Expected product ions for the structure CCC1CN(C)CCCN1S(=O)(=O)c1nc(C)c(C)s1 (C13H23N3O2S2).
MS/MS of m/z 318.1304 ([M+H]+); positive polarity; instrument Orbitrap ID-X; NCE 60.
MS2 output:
strong (>30%): 58.065 72.080 70.065 98.096 114.037 84.080
medium (5-30%): 86.096 193.994 44.049 112.099 53.038 126.037 56.049 42.034 113.107 57.057
